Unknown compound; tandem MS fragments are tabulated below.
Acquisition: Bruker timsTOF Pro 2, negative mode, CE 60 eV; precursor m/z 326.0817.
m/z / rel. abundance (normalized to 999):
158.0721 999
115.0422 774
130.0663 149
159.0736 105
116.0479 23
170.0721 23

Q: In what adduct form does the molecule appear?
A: [M-H]-
Q: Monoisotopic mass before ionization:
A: 327.0887
Q: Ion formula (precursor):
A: C16H13ClN5O-
Q: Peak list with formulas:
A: 158.0721 C9H8N3-
Q: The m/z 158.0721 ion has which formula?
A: C9H8N3-
Q: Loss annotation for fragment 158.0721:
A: C7H5ClN2O
Q: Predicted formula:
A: C16H14ClN5O
Q: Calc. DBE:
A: 12
Q: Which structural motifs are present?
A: amide; benzene ring; pyridine; aryl chloride
Q: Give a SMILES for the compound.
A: O=C(NCCc1nc(-c2ccccc2)n[nH]1)c1ccc(Cl)cn1
